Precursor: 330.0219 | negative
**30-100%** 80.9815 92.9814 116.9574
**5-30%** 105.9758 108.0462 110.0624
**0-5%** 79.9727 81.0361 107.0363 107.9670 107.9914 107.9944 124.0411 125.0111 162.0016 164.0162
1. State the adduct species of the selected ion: [M-H]-
2. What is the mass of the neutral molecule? 331.0281
3. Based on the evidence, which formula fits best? C13H14ClNO5S
4. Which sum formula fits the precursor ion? C13H13ClNO5S-
5. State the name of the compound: 3-{1-[(5-chlorothiophen-2-yl)formamido]-2-methoxy-2-oxoethyl}cyclobutane-1-carboxylic acid
6. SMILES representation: COC(=O)C(NC(=O)c1ccc(Cl)s1)C1CC(C(=O)O)C1
7. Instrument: Bruker timsTOF Pro 2
8. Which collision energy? 60 eV
9. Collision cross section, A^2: 175.3
